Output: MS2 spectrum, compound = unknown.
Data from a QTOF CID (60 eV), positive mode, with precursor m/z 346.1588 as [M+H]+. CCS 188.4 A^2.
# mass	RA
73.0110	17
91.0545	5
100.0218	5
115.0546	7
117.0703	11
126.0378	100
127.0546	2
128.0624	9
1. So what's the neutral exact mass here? 345.1511
2. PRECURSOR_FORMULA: C18H24N3O2S+
3. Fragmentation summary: 128.0624 C10H8+; 126.0378 C6H8NS+; 117.0703 C9H9+; 115.0546 C9H7+; 91.0545 C7H7+
4. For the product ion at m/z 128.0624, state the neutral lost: C8H16N3O2S
5. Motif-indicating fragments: 91.0545 = benzyl/tropylium
6. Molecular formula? C18H23N3O2S
7. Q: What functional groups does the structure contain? urea; benzene ring; thiazole
8. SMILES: Cc1csc(C(C)NC(=O)NC2CCOC(c3ccccc3)C2)n1
